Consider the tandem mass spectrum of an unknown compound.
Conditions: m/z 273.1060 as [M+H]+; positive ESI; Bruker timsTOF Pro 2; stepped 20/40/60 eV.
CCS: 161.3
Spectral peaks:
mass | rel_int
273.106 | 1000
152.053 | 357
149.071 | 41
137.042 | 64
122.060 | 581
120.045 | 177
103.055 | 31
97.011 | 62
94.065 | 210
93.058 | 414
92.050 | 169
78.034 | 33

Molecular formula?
C15H16N2OS
Write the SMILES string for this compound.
Cc1ccc(C(=O)N2CCCC2c2ccsc2)cn1
Identify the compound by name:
2-methyl-5-[2-(thiophen-3-yl)pyrrolidine-1-carbonyl]pyridine
